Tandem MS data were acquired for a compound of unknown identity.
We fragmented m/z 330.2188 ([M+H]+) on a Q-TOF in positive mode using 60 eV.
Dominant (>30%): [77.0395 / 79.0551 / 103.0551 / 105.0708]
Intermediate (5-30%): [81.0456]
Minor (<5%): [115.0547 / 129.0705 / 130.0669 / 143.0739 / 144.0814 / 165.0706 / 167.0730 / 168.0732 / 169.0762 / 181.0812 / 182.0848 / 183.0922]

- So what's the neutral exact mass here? 329.2103
- Which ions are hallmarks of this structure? 77.0395 = phenyl
- Candidate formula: C19H27N3O2
- Proposed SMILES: COCc1cccc(CNC2CCOC2c2ccnn2C(C)C)c1
- Annotated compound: (2S,3S)-N-{[3-(methoxymethyl)phenyl]methyl}-2-[1-(propan-2-yl)-1H-pyrazol-5-yl]oxolan-3-amine
